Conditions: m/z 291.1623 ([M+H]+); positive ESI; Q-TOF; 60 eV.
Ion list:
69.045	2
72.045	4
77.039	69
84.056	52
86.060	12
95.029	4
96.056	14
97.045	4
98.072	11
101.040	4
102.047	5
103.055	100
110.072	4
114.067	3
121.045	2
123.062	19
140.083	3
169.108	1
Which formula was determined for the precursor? C15H20FN4O+. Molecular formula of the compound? C15H19FN4O. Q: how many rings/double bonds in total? 8. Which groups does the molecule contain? tertiary amine; benzene ring; morpholine; aryl fluoride. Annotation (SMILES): CC(c1ccccc1F)N1CCOC(c2nncn2C)C1.
